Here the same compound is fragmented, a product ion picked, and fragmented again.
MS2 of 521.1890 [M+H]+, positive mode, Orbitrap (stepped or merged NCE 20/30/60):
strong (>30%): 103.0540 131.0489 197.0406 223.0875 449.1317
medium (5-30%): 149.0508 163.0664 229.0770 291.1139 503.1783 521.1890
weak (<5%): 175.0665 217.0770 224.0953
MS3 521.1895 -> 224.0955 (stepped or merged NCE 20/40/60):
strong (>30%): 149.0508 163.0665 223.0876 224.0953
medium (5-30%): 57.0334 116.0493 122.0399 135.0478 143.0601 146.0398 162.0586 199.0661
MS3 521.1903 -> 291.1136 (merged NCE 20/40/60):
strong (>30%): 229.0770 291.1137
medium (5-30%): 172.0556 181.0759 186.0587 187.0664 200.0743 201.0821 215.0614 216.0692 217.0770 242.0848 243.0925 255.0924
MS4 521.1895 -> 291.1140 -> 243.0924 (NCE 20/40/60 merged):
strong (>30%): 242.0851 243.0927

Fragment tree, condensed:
C26H28F3N2O6+ -(C15H15F2O4)-> C11H13FN2O2+
C26H28F3N2O6+ -(C11H12F2O3)-> C15H16FN2O3+ -(CH4O2)-> C14H12FN2O+
Q: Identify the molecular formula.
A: C26H27F3N2O6
Q: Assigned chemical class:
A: N-alkylindoles
Q: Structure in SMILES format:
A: CC(C)(CO)c1cc2cc(NC(=O)C3(c4ccc5c(c4)OC(F)(F)O5)CC3)c(F)cc2n1CC(O)CO
Q: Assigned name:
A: Tezacaftor
